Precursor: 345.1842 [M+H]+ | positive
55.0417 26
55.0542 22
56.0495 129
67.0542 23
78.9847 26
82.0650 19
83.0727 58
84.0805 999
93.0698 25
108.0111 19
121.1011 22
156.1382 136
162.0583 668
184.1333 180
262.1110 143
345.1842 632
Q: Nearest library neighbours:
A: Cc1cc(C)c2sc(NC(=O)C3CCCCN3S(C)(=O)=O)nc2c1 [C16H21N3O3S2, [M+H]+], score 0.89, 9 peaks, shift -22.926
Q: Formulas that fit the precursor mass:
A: C16H28N2O4S (-0.2 ppm), C16H25F5O2 (-1.6 ppm), C10H29N6O3PS (+2.8 ppm), C16H31ClF2OS (+4.9 ppm); 27 CHNOPSFCl formulas within 5 ppm
Q: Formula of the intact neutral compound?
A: C16H28N2O4S
Q: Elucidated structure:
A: C(=O)(C1CCCCN1S(C)(=O)=O)N1CCC(C2CCOCC2)C1
Q: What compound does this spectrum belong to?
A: 1-methanesulfonyl-2-[3-(oxan-4-yl)pyrrolidine-1-carbonyl]piperidine
Q: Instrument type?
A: Orbitrap ID-X, MSn scans merged into one pseudo-MS2
Q: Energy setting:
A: stepped or merged NCE 15/20/30/40/60
